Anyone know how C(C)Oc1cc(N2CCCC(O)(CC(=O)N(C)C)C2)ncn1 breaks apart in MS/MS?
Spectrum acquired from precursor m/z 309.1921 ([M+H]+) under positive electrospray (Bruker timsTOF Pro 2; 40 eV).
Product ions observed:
72.0446 (7) C3H6NO+, 96.0811 (8) C6H10N+, 124.0510 (9) C5H6N3O+, 140.1075 (4) C8H14NO+, 152.0824 (5) C7H10N3O+, 152.1080 (7) C9H14NO+, 190.0985 (64) C10H12N3O+, 194.0934 (100) C9H12N3O2+, 218.0935 (15) C11H12N3O2+, 218.1297 (25) C12H16N3O+, 222.1245 (33) C11H16N3O2+, 246.1240 (8) C13H16N3O2+
Collision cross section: 169.7
